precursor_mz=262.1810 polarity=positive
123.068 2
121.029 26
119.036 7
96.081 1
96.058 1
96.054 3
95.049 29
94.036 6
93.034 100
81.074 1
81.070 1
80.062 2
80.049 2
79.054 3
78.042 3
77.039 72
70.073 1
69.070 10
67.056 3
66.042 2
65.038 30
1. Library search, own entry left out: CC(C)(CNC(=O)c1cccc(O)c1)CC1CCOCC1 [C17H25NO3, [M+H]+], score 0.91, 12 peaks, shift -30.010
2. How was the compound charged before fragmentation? [M+H]+
3. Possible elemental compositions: C9H23N7S (+0.6 ppm), C13H24FNO3 (-1.1 ppm), C16H23NO2 (+3.2 ppm), C11H24ClN5 (+6.5 ppm), C9H20FN7O (+9.1 ppm); 6 CHNOPSFCl formulas within 10 ppm
4. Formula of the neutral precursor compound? C16H23NO2
5. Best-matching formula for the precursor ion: C16H24NO2+
6. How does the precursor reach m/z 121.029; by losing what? C9H19N
7. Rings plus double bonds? 6
8. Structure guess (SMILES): c1(C(=O)NC)cccc(OCCCC2CCCC2)c1
9. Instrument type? Bruker timsTOF Pro 2
10. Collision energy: 60 eV
11. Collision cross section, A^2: 174.9
